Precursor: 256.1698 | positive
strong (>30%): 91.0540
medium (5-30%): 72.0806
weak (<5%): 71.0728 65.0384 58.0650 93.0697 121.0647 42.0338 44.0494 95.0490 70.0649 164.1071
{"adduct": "[M]+", "formula": "C17H22NO+", "class": "Benzene and substituted derivatives / Phenylmethylamines", "smiles": "c1ccc(OCC[N+](C)(C)Cc2ccccc2)cc1", "name": "Bephenium", "instrument": "Orbitrap ID-X", "collision_energy": "60% (normalized)"}
